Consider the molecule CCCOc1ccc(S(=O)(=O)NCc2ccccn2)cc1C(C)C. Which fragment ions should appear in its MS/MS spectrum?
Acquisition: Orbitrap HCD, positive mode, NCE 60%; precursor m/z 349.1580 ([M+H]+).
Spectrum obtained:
medium, 5 to 30%:
41.038 [C3H5+],43.054 [C3H7+],55.018,79.054,91.054 [C7H7+],92.049 [C6H6N+],95.049,105.070 [C8H9+],107.060 [C6H7N2+],117.070 [C9H9+],171.022 [C6H7N2O2S+]
tall, over 30%:
107.049,107.085 [C8H11+],110.060,135.080 [C9H11O+],151.075
